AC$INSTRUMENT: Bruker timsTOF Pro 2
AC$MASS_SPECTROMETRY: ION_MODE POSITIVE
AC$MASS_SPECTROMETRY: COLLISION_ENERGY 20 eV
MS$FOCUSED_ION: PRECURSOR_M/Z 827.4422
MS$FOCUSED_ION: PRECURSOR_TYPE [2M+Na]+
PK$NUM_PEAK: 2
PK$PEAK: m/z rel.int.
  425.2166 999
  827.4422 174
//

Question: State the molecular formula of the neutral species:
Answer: C21H30N4O4
Question: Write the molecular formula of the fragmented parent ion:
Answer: C42H60N8NaO8+
